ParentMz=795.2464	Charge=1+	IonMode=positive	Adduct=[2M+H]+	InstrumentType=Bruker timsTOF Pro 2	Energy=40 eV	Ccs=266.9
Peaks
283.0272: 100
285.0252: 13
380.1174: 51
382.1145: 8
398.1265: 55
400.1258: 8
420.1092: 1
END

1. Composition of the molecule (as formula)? C21H20ClN3O3
2. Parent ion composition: C42H41Cl2N6O6+
3. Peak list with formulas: 398.1265 C21H21ClN3O3+, 283.0272 C15H8ClN2O2+
4. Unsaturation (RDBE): 13
5. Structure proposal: Clc1cccc(-c2noc(-c3ccccc3C(=O)N3CCCC(C)(O)C3)n2)c1
